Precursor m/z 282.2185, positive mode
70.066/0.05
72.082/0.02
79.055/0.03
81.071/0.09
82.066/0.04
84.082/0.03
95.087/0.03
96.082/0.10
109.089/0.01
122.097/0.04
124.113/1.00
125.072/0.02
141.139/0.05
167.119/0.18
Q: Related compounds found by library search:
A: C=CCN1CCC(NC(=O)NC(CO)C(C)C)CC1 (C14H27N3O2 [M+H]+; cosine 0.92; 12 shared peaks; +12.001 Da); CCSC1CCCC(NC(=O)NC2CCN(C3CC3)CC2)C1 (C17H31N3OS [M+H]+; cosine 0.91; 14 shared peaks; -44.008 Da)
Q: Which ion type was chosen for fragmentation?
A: [M+H]+
Q: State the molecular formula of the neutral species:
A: C15H27N3O2
Q: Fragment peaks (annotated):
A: 167.119 C9H15N2O+; 141.139 C8H17N2+; 124.113 C8H14N+; 122.097 C8H12N+; 96.082 C6H10N+; 82.066 C5H8N+; 81.071 C6H9+; 70.066 C4H8N+
Q: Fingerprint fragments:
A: 84.082 = tetrahydropyridinium (piperidine type)
Q: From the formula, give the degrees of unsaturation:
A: 4
Q: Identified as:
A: 3-(2-cyclopropyl-1-hydroxypropan-2-yl)-1-(1-cyclopropylpiperidin-4-yl)urea
Q: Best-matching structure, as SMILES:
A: CC(CO)(NC(=O)NC1CCN(C2CC2)CC1)C1CC1
Q: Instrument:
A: Bruker timsTOF Pro 2
Q: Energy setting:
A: 40 eV
Q: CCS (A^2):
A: 170.2
